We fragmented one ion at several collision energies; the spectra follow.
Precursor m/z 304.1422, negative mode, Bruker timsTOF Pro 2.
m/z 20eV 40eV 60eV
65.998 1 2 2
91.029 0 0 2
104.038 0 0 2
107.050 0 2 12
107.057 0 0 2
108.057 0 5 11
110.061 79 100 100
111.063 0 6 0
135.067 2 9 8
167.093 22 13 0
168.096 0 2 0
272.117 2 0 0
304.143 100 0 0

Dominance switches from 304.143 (C14H18N5O3-) to 110.061 (C6H8NO-) across the collision energy range.
- Which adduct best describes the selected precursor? [M-H]-
- Annotate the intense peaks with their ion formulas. 167.093 C7H11N4O-, 110.061 C6H8NO-, 108.057 C5H6N3-
- What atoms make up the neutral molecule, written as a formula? C14H19N5O3
- Structure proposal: c1c(C(=O)N2CC(OC)C(c3c[nH]nn3)C2)noc1C(C)C
